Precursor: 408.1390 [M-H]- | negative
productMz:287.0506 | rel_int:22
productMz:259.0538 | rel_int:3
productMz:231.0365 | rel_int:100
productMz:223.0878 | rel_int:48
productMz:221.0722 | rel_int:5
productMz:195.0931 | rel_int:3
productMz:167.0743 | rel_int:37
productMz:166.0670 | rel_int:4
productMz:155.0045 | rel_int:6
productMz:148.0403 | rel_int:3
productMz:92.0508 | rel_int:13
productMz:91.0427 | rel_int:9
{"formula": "C22H23N3O3S", "fragments": "231.0365 C12H9NO2S-; 155.0045 C6H5NO2S-; 92.0508 C6H6N-; 91.0427 C6H5N-", "groups": "amide; aniline nitrogen; sulfonamide; benzene ring; pyridine", "smiles": "CC(C)(CNC(=O)c1ccc(S(=O)(=O)Nc2ccccc2)cc1)c1ccncc1", "instrument": "Bruker timsTOF Pro 2", "collision_energy": "60 eV", "ccs": "208.7"}
